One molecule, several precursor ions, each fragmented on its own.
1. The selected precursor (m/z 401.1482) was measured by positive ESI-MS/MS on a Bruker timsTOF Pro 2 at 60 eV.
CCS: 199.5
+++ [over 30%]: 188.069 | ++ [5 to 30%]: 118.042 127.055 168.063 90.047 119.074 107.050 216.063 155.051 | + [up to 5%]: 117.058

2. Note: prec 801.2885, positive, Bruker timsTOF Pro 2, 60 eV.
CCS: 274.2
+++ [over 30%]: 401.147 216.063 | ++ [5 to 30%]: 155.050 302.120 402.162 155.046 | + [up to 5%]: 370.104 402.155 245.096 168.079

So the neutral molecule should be 400.1409 from 401.1482 as [M+H]+; 400.1406 from 801.2885 as [2M+H]+.
- MolecularFormula: C22H19F3N2O2
- Which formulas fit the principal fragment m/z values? from the [M+H]+ precursor, 216.063 C10H9F3NO+; 188.069 C9H9F3N+; 117.058 C8H7N+
- Write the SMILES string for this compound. CN(Cc1ccc(C(=O)NCC(F)(F)F)cc1)C(=O)c1ccc2ccccc2c1
